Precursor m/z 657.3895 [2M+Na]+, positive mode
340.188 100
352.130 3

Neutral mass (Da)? 317.1991
What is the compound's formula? C19H27NO3
Parent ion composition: C38H54N2NaO6+
Identify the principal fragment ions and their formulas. 340.188 C19H27NNaO3+
Instrument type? Bruker timsTOF Pro 2
CE: 20 eV
CCS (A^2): 252.2
